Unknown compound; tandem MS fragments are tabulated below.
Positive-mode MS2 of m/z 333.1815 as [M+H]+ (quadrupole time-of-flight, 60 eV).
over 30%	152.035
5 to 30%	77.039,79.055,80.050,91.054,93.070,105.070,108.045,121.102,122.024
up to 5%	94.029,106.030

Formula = C18H24N2O4
Smiles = Cn1c(C(=O)O)ccc1C(=O)N1CC2(CCOCC2)C2CCCC21
